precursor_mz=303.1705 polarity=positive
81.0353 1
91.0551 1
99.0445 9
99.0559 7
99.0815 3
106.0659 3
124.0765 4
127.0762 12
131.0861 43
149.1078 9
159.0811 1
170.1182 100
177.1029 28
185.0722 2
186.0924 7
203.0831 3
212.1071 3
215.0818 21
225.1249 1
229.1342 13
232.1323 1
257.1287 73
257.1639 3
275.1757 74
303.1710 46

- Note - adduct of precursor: [M+H]+
- Formula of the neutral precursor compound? C17H22N2O3
- Write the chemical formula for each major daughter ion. 275.1757 C16H23N2O2+; 257.1287 C15H17N2O2+; 215.0818 C12H11N2O2+; 177.1029 C10H13N2O+; 170.1182 C9H16NO2+
- Name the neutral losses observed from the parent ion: CO (carbon monoxide) to 275.1757, C2H6O (ethanol) to 257.1287
- What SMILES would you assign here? CCOC1CC(C(=O)N2CCNC(=O)C2c2ccccc2)C1
- Instrument: Bruker timsTOF Pro 2
- Energy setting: 20 eV
- Collision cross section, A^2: 174.1
